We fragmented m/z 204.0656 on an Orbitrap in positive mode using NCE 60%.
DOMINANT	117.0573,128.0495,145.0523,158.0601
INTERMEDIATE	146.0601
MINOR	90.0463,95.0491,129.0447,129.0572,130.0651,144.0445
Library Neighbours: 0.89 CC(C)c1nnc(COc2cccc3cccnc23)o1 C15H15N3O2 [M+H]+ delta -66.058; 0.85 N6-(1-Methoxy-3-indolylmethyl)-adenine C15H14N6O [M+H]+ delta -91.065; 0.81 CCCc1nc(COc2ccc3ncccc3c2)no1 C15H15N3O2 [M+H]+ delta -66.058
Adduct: [M+H]+
Formula: C11H9NO3
Precursor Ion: C11H10NO3+
Neutral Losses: CH2O2 (formic acid (or H2O + CO)) to 158.0601; C2H4O2 (acetic acid) to 144.0445
Groups: carboxylic acid; benzene ring; pyridine
Smiles: n1cccc2cccc(OCC(=O)O)c12
